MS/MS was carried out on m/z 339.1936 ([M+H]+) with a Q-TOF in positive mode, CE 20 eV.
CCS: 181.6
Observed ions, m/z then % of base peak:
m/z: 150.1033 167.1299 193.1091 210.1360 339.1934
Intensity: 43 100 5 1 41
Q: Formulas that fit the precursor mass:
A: C18H22N6O (+2.4 ppm), C22H26O3 (-5.5 ppm), C20H31ClS (+8.4 ppm); 35 CHNOPSFCl formulas within 10 ppm
Q: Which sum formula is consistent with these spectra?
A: C18H22N6O
Q: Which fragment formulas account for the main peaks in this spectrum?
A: 193.1091 C9H13N4O+; 167.1299 C8H15N4+; 150.1033 C8H12N3+
Q: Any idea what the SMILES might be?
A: n1c(CC)nc2n1CCCC2NC(=O)NC(C)c1cccc(C#N)c1
Q: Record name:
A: 1-[1-(3-cyanophenyl)ethyl]-3-{2-ethyl-5H,6H,7H,8H-[1,2,4]triazolo[1,5-a]pyridin-8-yl}urea
